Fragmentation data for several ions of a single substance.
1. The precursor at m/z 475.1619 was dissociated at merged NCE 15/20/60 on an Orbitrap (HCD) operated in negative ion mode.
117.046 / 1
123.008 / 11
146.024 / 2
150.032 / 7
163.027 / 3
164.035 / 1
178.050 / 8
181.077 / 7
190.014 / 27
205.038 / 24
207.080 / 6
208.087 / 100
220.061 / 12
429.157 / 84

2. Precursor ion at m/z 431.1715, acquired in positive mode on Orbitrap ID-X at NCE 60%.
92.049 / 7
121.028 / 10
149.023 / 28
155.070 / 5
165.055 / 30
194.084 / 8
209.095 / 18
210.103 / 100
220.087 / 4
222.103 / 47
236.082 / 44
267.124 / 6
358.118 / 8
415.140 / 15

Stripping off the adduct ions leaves 430.1637 from 475.1619 as [M+HCOO]-; 430.1642 from 431.1715 as [M+H]+.
1. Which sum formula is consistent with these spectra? C24H22N4O4
2. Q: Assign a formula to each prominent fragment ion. from the [M+HCOO]- precursor, 429.157 C24H21N4O4-; 220.061 C11H10NO4-; 208.087 C13H10N3-; 207.080 C13H9N3-; 178.050 C9H8NO3-
3. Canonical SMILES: c1cc(OC)c(OC)cc1C(=O)NCC(=O)Nc1ccc(-n2cnc3ccccc32)cc1
